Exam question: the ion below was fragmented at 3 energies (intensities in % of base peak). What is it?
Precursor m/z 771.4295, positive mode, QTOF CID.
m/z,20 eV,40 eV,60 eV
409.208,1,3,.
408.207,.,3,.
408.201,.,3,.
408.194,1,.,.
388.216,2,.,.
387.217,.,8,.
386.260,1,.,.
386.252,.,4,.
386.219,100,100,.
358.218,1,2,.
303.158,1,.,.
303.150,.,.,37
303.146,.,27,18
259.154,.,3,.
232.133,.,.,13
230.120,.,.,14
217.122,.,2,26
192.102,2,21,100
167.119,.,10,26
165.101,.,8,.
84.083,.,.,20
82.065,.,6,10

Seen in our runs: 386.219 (C20H28N5O3+) tops the low-energy scan, 192.102 (C11H14NO2+) tops the high-energy scan.
adduct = [2M+H]+
fragments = 386.219 C20H28N5O3+; 303.146 C15H19N4O3+; 192.102 C11H14NO2+; 84.083 C5H10N+
formula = C20H27N5O3
smiles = COc1cc2c(cc1OC)CN(C(=O)c1nnn(C3CCNCC3)c1C)CC2
